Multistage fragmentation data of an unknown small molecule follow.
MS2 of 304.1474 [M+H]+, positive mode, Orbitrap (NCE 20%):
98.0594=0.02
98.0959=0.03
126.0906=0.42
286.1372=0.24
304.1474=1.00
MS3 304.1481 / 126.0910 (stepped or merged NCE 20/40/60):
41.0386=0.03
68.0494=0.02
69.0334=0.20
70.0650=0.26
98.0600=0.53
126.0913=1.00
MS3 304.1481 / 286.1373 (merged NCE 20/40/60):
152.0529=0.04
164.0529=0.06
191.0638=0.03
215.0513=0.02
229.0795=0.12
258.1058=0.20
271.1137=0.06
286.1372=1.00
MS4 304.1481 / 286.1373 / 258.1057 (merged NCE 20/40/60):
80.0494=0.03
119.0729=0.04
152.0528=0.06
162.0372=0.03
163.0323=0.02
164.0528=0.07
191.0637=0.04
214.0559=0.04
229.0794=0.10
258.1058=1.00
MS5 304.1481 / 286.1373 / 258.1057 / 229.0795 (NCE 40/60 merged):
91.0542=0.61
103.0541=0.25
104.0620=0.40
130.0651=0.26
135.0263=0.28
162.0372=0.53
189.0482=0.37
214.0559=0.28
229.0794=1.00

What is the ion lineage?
C16H22N3OS+, minus C9H10N2S gives C7H12NO+
C16H22N3OS+, minus H2O gives C16H20N3S+, minus C2H4 gives C14H16N3S+, minus CH3N gives C13H13N2S+
FORMULA	C16H21N3OS
SMILES	CCc1cccc2sc(NCCCN3CCCC3=O)nc12
NAME	1-{3-[(4-ethyl-1,3-benzothiazol-2-yl)amino]propyl}pyrrolidin-2-one
